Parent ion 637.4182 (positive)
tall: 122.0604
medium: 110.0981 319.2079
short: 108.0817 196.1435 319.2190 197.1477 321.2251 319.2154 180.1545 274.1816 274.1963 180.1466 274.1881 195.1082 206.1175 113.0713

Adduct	[2M+H]+
Formula	C17H26N4O2
Smiles	Cc1ccc(C(=O)N2CCC(N3CCCC3C(N)=O)CC2)n1C
Instrument	Bruker timsTOF Pro 2
Collision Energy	60 eV
Ccs	248.8
